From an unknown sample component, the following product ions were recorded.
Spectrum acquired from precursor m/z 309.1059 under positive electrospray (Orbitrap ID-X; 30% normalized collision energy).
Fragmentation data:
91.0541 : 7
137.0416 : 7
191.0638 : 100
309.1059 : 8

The [M+H]+ assignment implies a neutral mass of 309.1059 - 1.0073 = 308.0986 Da.
formula_candidates=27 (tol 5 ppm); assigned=C18H16N2OS; error=+0.9 ppm; rdbe=12
Major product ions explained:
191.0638 C10H11N2S+, loss of C8H6O
91.0541 C7H7+, loss of C11H10N2OS; benzyl/tropylium
These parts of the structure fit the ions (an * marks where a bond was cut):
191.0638 *Nc1ncc(Cc2ccccc2)s1
The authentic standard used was N-(5-benzyl-1,3-thiazol-2-yl)-2-phenylacetamide, C18H16N2OS, SMILES O=C(Cc1ccccc1)Nc1ncc(Cc2ccccc2)s1.
